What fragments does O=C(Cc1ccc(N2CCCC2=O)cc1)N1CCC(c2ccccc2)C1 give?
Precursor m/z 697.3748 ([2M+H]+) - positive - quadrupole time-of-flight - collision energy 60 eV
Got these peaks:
131.0855 / 3% = C10H11+, 148.1126 / 58% = C10H14N+, 174.0923 / 28% = C11H12NO+, 202.0874 / 3% = C12H12NO2+, 349.1923 / 100% = C22H25N2O2+
